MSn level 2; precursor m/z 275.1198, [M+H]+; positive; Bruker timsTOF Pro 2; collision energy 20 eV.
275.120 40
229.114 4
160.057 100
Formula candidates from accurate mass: C17H19ClO (+0.3 ppm), C15H15FN2O2 (+2.8 ppm), C7H19FN4O4S (+5.2 ppm); 24 CHNOPSFCl formulas within 10 ppm
Assigned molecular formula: C15H15FN2O2
Which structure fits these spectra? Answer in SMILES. O=C(O)C1CCCN1Cc1ccc(F)c2cccnc12
